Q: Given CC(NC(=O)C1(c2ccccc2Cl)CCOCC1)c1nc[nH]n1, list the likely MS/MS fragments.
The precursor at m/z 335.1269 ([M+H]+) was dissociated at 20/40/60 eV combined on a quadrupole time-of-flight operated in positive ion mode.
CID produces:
- tall (over 30%): 335.128 [C16H20ClN4O2+] 195.058 [C11H12ClO+] 125.016 [C7H6Cl+]
- medium (5 to 30%): 177.047 [C11H10Cl+] 165.047 [C10H10Cl+] 151.032 [C9H8Cl+] 142.078 [C11H10+] 141.071 [C11H9+] 139.032 [C8H8Cl+] 130.078 [C10H10+] 129.070 [C10H9+] 116.062 [C9H8+] 115.055 [C9H7+] 103.055 [C8H7+] 96.056 [C4H6N3+]
- short (up to 5%): 138.995
